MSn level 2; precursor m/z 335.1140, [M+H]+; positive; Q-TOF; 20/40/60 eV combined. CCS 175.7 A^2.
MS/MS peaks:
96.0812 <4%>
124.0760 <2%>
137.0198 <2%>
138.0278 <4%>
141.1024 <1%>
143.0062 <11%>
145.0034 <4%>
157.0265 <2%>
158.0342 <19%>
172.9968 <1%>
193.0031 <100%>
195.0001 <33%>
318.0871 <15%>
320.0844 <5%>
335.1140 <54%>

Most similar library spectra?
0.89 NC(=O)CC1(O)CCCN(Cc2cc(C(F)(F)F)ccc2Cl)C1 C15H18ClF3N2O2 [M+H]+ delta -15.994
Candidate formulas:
C12H19ClF4N2O2 (-1.2 ppm), C15H18ClF3N2O (+2.2 ppm), C18H17ClF2N2 (+5.7 ppm); 80 CHNOPSFCl formulas within 10 ppm
Which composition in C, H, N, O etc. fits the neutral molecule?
C15H18ClF3N2O
Report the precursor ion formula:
C15H19ClF3N2O+
Exercise: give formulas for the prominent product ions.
318.0871 C15H16ClF3NO+, 193.0031 C8H5ClF3+, 158.0342 C8H5F3+, 143.0062 C7H5ClF+, 96.0812 C6H10N+
Structure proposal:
NC(=O)CC1CCCN(Cc2ccc(Cl)c(C(F)(F)F)c2)C1
